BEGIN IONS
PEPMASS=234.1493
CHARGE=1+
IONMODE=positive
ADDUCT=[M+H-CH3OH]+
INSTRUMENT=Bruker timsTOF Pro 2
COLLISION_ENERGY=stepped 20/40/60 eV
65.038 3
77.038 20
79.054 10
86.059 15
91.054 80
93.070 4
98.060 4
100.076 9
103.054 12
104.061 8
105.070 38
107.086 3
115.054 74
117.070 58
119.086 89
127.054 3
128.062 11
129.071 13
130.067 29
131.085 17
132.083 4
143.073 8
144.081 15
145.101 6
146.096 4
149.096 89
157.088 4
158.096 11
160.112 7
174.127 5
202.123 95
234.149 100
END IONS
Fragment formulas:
202.123 C13H16NO+; 149.096 C10H13O+; 119.086 C9H11+; 117.070 C9H9+; 115.054 C9H7+; 105.070 C8H9+; 91.054 C7H7+; 77.038 C6H5+
From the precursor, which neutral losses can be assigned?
CH4O (methanol) to 202.123
From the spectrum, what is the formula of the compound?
C15H23NO3
Anyone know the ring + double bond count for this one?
5
Substructures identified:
methoxy; tertiary amine; benzene ring; morpholine
Connectivity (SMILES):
COC(CN1CCOC(c2ccccc2C)C1)OC
